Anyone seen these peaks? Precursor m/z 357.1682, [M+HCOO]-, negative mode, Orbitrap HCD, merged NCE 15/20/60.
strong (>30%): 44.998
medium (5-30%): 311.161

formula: C16H20N6O
precursor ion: C17H21N6O3-
groups: amide, pyridine, piperidine
smiles: NC(=O)c1cnccc1N1CCC(c2nnc3n2CCC3)CC1
